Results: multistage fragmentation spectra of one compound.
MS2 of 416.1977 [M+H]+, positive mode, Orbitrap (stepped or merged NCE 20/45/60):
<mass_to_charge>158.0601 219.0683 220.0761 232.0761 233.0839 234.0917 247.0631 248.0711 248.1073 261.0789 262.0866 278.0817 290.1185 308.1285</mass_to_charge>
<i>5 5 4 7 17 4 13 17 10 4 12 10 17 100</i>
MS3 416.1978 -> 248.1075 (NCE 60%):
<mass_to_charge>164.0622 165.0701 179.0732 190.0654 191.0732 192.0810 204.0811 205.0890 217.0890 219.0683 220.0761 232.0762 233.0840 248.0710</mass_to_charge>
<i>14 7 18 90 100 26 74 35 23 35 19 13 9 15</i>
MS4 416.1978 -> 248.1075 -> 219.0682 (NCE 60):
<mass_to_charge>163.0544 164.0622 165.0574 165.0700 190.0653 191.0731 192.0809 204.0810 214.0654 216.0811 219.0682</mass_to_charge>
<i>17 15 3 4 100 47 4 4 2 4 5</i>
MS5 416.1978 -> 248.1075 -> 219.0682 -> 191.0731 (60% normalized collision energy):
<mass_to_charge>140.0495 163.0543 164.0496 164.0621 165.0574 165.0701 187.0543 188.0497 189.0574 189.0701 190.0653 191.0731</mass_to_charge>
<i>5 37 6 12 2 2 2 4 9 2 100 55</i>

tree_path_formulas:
C25H26N3O3+ -(C8H12N2O2)-> C17H14NO+ -(C2H5)-> C15H9NO+ -(CO)-> C14H9N+
Q: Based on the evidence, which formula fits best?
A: C25H25N3O3
Q: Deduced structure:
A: CCOc1cc(C(Nc2cc(C)ccn2)c2ccc3cccnc3c2O)ccc1OC
